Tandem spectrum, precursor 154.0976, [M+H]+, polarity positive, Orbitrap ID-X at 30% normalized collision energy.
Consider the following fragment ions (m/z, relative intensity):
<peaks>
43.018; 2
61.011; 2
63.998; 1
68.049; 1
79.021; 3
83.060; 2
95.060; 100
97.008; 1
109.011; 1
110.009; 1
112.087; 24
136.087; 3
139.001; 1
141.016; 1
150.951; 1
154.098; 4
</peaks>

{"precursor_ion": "C7H12N3O+", "formula": "C7H11N3O", "groups": "amide; imidazole", "name": "N-Acetylhistamine", "smiles": "c1(CCNC(C)=O)cnc[nH]1", "reported_from": "Spinacia oleracea, Caenorhabditis elegans"}
